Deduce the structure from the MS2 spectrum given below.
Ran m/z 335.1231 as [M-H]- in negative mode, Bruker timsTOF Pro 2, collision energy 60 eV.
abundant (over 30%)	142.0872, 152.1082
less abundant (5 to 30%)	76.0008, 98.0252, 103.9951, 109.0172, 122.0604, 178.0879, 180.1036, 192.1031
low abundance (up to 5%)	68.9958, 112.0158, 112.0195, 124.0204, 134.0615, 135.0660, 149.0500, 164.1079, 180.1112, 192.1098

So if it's [M-H]-, the molecule itself is 335.1231 + 1.0073 = 336.1304 Da.
Of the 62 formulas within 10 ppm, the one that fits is C14H19F3N2O4 (+2.0 ppm, RDBE 5).
Fragment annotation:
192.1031 C11H14NO2-, loss of C3H4F3NO2
152.1082 C9H14NO-, loss of C5H4F3NO3
142.0872 C7H12NO2-, loss of C7H6F3NO2
122.0604 C7H8NO-, loss of C7H10F3NO3
103.9951 C3F2NO-, loss of C11H18FNO3
98.0252 C4H4NO2-, loss of C10H14F3NO2
76.0008 C2F2N-, loss of C12H18FNO4
Which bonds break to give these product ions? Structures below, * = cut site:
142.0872 *NC1(C(=O)O)CCCCC1
Hence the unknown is O=C(NC1(C(=O)O)CCCCC1)C1CC(=O)N(CC(F)(F)F)C1, corresponding to C14H19F3N2O4.
